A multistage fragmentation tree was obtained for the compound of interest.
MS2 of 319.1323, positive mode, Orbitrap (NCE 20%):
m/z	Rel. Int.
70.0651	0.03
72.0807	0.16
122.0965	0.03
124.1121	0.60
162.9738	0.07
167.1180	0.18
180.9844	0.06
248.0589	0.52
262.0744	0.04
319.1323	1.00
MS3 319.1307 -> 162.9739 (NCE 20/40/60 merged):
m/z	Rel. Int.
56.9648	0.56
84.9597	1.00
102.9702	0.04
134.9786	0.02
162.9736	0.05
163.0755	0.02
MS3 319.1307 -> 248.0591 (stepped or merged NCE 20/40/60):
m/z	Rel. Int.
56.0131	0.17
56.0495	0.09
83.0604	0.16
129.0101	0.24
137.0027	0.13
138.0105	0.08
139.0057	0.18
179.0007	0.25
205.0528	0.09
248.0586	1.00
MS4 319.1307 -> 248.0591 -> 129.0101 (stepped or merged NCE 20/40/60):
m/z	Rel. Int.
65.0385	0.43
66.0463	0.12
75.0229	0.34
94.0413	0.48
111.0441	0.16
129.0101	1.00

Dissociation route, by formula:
C16H20ClN4O+ -(C4H9N)-> C12H11ClN3O+
{"adduct": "[M+H]+", "formula": "C16H19ClN4O", "smiles": "Clc1cccc(-c2nnc(NC3CCN(C4CC4)CC3)o2)c1"}
